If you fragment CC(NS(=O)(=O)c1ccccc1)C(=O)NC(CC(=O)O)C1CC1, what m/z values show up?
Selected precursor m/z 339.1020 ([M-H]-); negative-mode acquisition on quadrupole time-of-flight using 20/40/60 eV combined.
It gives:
(63.9629, 33); (77.0403, 79); (85.0411, 20); (92.0511, 171); (93.0352, 40); (141.0018, 962); (156.0125, 560); (163.0878, 77); (182.0286, 90); (197.0930, 200); (227.0496, 999); (339.1026, 468)
CCS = 173.8
